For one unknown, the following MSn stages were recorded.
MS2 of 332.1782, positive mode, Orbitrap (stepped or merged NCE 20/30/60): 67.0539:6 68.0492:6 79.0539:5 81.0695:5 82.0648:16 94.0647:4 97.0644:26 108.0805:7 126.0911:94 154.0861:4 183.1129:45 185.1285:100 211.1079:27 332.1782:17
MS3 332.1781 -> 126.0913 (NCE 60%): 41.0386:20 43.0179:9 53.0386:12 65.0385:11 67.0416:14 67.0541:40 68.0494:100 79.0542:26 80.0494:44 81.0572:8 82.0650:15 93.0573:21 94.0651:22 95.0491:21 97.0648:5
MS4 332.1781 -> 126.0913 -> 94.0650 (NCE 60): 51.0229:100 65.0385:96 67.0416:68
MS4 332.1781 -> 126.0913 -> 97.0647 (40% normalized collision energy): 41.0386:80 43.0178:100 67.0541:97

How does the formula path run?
C15H24F2N3O3+ -(C8H12F2N2O2)-> C7H12NO+ -(CH4O)-> C6H8N+
C15H24F2N3O3+ -(C8H12F2N2O2)-> C7H12NO+ -(CH3N)-> C6H9O+
adduct: [M+H]+
formula: C15H23F2N3O3
smiles: CNC(=O)C12CCOCC1CN(C(=O)NC1CCC(F)(F)C1)C2
